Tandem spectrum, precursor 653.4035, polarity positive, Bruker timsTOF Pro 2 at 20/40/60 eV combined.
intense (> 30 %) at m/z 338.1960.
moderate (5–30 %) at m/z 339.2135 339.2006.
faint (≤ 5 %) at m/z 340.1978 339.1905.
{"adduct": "[2M+Na]+", "formula": "C17H25N5O", "fragments": "338.1960 C17H25N5NaO+", "rdbe": "8"}
